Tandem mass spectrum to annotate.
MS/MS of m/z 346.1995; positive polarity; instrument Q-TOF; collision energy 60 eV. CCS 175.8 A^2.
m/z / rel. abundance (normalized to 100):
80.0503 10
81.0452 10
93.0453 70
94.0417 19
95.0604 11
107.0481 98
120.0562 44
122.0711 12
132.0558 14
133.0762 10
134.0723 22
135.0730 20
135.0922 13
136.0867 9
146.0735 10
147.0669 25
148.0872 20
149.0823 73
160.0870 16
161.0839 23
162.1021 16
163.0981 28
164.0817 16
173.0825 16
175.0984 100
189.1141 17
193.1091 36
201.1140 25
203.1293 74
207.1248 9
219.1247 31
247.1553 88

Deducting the [M+H]+ adduct from the precursor gives 346.1995 - 1.0073 = 345.1922 Da.
The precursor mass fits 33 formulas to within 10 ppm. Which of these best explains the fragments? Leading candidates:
C16H23N7O2 +2.6 ppm, 97%
C21H23N5 -9.0 ppm, 71%
C14H22F3N7 +9.7 ppm, 80%
Consensus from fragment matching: C16H23N7O2 (+2.6 ppm error, RDBE 9).
Here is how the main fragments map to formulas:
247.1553 C13H19N4O+, loss of C3H5N3O
219.1247 C11H15N4O+, loss of C5H9N3O
203.1293 C11H15N4+, loss of C5H9N3O2
193.1091 C9H13N4O+, loss of C7H11N3O
175.0984 C9H11N4+, loss of C7H13N3O2
163.0981 C8H11N4+, loss of C8H13N3O2
149.0823 C7H9N4+, loss of C9H15N3O2
120.0562 C6H6N3+, loss of C10H18N4O2
93.0453 C5H5N2+, loss of C11H19N5O2
Matched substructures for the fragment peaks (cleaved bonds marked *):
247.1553 *C1CCCN(c2ccnc(N3CCOCC3)n2)C1
163.0981 *Cc1cn(C2CCCN(*)C2)nn1
149.0823 *c1cn(C2CCCN(*)C2)nn1
Identified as OCc1cn(C2CCCN(c3ccnc(N4CCOCC4)n3)C2)nn1 (molecular formula C16H23N7O2).
Stereochemistry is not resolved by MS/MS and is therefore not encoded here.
